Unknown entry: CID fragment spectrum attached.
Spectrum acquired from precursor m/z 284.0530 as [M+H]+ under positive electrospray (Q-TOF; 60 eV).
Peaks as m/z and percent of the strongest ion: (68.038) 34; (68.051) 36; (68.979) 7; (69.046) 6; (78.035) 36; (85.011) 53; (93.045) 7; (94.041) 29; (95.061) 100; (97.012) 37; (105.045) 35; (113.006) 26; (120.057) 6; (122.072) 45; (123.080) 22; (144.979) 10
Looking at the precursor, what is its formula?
C11H14N3O2S2+
Note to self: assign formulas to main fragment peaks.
122.072 C6H8N3+; 95.061 C5H7N2+; 85.011 C4H5S+
Suggest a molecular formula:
C11H13N3O2S2
Equivalents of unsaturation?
7
Functional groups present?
aniline nitrogen, sulfonamide, thiophene, pyrazole
Resolved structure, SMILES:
Cc1csc(S(=O)(=O)N2CCCc3n[nH]cc32)c1
